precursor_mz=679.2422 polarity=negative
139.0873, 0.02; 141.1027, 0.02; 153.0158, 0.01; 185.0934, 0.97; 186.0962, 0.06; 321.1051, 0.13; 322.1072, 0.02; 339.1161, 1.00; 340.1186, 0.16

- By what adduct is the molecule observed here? [2M-H]-
- Write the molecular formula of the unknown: C16H18F2N2O4
- Key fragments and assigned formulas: 339.1161 C16H17F2N2O4-, 185.0934 C8H13N2O3-
- Name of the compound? (2S,5S)-1-[2-(2,3-difluorophenyl)acetyl]-5-(methylcarbamoyl)piperidine-2-carboxylic acid
- Report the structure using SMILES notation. CNC(=O)C1CCC(C(=O)O)N(C(=O)Cc2cccc(F)c2F)C1
- Instrument: Bruker timsTOF Pro 2
- Energy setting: 20/40/60 eV combined
- CCS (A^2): 231.2
